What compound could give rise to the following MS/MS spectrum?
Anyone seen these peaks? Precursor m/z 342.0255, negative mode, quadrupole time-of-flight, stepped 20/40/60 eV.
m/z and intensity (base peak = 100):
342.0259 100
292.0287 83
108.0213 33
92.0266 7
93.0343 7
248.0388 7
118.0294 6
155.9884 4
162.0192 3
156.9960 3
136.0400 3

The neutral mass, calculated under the [M-H]- assumption, is 342.0255 + 1.0073 = 343.0328 Da.
Neutral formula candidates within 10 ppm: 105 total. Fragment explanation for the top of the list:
C9H10Cl2F3N7 +0.3 ppm, 100%
C14H11F2NO5S +0.5 ppm, 100%
C11H6N9O3P -1.0 ppm, 100%
C17H13NO3S2 -2.6 ppm, 100%
C13H10FNO9 -3.4 ppm, 100%
Coverage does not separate C14H11F2NO5S from C9H10Cl2F3N7; the formula is C14H11F2NO5S (+0.5 ppm, RDBE 9).
Top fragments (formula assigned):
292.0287 C13H10NO5S-, loss of CF2
248.0388 C12H10NO3S-, loss of C2F2O2
156.9960 C6H5O3S-, loss of C8H5F2NO2
155.9884 C6H4O3S-, loss of C8H6F2NO2
136.0400 C7H6NO2-, loss of C7H4F2O3S
118.0294 C7H4NO-, loss of C7H6F2O4S
93.0343 C6H5O-, loss of C8H5F2NO4S
92.0266 C6H4O-, loss of C8H6F2NO4S
Product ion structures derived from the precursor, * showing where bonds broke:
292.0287 *Oc1ccccc1S(=O)(=O)Nc1cccc(C(=O)O)c1
248.0388 *Oc1ccccc1S(=O)(=O)Nc1cccc(*)c1
156.9960 *Oc1ccccc1S(*)(=O)=O
155.9884 *Oc1ccccc1S(*)(=O)=O
So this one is 3-[2-(difluoromethoxy)benzenesulfonamido]benzoic acid, C14H11F2NO5S, with SMILES O=C(O)c1cccc(NS(=O)(=O)c2ccccc2OC(F)F)c1.
